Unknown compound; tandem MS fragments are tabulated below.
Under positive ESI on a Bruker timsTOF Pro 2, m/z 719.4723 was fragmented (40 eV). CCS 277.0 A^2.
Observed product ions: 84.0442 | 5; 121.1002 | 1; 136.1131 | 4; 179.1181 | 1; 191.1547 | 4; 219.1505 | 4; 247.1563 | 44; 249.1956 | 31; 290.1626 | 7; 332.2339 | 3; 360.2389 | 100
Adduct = [2M+H]+
Neutral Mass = 359.2321
Precursor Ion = C38H59N10O4+
Fragments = 360.2389 C19H30N5O2+; 249.1956 C15H25N2O+; 247.1563 C13H19N4O+
Formula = C19H29N5O2
Rdbe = 8
Groups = amide, piperidine
Smiles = Cc1n[nH]nc1C(=O)N1CCCC2C(NC(=O)CC3(C)CC3)C(C)(C)C21
